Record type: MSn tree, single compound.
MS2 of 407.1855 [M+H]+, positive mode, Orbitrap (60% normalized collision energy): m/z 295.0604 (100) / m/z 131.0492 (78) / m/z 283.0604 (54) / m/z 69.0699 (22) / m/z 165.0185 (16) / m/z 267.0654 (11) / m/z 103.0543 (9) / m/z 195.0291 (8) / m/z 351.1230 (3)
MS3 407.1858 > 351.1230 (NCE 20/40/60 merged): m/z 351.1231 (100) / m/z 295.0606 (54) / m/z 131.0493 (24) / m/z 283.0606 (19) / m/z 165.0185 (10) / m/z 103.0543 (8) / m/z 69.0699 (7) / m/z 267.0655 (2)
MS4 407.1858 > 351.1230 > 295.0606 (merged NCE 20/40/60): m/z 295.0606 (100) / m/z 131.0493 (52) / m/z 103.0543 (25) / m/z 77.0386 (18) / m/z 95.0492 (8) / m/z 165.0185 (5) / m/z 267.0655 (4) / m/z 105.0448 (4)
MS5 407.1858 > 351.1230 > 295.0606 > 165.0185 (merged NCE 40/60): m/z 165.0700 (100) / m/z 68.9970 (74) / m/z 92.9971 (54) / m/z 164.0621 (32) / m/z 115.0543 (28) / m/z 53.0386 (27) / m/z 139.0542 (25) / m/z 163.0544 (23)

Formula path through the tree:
C25H27O5+ -(C4H8)-> C21H19O5+ -(C4H8)-> C17H11O5+
formula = C25H26O5
class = Phenylpropanoids and polyketides > Isoflavonoids > Isoflav-2-enes
np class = Shikimates and Phenylpropanoids; Isoflavonoids; Isoflavones
smiles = c1(=O)c(-c2ccc(O)c(CC=C(C)C)c2)coc2c(CC=C(C)C)c(O)cc(O)c12
name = isolupalbigenin
